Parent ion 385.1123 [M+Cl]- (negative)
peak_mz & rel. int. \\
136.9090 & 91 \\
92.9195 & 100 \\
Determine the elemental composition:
C21H19FN2O2
Instrument:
Orbitrap ID-X
Energy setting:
60% (normalized)
